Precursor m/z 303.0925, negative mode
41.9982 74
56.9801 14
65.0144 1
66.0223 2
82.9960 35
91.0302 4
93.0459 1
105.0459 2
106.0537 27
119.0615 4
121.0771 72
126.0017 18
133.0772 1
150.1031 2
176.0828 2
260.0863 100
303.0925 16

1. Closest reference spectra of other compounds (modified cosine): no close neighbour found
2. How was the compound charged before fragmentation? [M-H]-
3. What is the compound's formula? C14H16N4O2S
4. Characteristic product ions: 41.9982 = cyanate
5. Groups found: amide; piperidine; thiophene; imidazole
6. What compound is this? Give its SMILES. NC(=O)c1ccc(C(=O)N2CCC(c3ncc[nH]3)CC2)s1
7. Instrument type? Orbitrap ID-X, MSn scans merged into one pseudo-MS2
8. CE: merged NCE 20/30/40/60
